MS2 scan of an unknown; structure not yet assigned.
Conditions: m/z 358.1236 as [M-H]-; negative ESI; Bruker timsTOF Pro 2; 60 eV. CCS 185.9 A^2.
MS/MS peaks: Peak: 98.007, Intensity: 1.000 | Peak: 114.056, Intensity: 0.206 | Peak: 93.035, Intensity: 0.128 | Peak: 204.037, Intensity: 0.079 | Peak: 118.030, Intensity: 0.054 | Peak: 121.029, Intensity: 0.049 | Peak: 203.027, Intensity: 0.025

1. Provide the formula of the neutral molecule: C18H21N3O3S
2. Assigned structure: Cc1csc(C(C)NC(=O)C2CCCN2C(=O)c2ccccc2O)n1
3. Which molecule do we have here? 1-(2-hydroxybenzoyl)-N-[1-(4-methyl-1,3-thiazol-2-yl)ethyl]pyrrolidine-2-carboxamide
